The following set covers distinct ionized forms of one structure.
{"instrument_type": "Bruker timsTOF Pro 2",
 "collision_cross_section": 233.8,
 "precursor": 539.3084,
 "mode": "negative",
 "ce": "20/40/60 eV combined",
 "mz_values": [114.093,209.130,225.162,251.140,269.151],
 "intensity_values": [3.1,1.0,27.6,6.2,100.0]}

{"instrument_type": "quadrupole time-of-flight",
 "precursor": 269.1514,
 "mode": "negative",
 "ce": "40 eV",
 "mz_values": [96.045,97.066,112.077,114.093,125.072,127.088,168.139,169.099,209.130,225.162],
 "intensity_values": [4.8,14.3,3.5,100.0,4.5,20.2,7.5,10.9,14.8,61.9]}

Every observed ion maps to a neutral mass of 270.1578 from 539.3084 as [2M-H]-, 270.1587 from 269.1514 as [M-H]-.
- Which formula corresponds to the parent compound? C13H22N2O4
- What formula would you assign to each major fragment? from the [M-H]- precursor, 225.162 C12H21N2O2-, 209.130 C11H17N2O2-, 127.088 C6H11N2O-, 114.093 C6H12NO-, 97.066 C6H9O-
- Putative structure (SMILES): CC(C)(CC(=O)O)CC(=O)NC1CCC(=O)N(C)C1
